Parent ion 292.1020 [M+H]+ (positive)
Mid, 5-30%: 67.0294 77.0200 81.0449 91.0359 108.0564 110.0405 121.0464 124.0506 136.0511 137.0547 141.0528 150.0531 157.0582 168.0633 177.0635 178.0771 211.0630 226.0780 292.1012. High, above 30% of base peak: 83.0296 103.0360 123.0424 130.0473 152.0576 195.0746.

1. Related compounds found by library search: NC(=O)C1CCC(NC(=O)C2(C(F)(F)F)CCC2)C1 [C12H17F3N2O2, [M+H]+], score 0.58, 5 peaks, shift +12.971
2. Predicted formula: C10H12F3N5O2
3. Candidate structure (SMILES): CCC(O)(Cn1cnc2c(nnn2C)c1=O)C(F)(F)F
4. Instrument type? Bruker timsTOF Pro 2
5. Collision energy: 40 eV
6. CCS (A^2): 155.8
